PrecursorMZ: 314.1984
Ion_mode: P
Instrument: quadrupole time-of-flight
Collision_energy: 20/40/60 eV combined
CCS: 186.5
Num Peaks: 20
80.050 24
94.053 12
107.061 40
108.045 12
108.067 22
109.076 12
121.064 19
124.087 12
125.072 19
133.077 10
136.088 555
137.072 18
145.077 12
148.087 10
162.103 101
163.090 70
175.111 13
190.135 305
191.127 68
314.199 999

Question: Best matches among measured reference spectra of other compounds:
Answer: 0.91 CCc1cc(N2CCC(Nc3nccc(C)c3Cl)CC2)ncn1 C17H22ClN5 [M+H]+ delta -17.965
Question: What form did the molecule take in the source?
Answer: [M+H]+
Question: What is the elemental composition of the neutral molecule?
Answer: C17H23N5O
Question: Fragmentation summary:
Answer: 190.135 C11H16N3+, 162.103 C9H12N3+, 136.088 C7H10N3+, 107.061 C6H7N2+
Question: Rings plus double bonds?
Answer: 9
Question: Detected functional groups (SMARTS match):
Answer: alcohol; pyridine; piperidine; pyrimidine
Question: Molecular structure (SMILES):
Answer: CCc1cc(N2CCC(Nc3cc(CO)ccn3)CC2)ncn1
